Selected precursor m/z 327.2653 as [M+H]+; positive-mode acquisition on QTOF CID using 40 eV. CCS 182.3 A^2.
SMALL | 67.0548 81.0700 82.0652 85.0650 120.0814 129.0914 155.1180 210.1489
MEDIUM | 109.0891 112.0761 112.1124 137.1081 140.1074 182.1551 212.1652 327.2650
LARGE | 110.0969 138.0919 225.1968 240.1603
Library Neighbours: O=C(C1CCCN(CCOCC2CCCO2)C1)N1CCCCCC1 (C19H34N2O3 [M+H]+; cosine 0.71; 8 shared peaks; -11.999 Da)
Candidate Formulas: C18H34N2O3 (+3.3 ppm), C16H31FN6 (-4.3 ppm), C18H34F4 (-5.0 ppm), C13H32F2N6O (-7.8 ppm), C23H34O (-9.0 ppm); 6 CHNOPSFCl formulas within 10 ppm
Formula: C18H34N2O3
Fragments: 240.1603 C13H22NO3+, 225.1968 C13H25N2O+, 212.1652 C12H22NO2+, 138.0919 C8H12NO+, 110.0969 C7H12N+
Smiles: CC(C)C(C)NC(=O)C1CCN(CCOCC2CCCO2)CC1
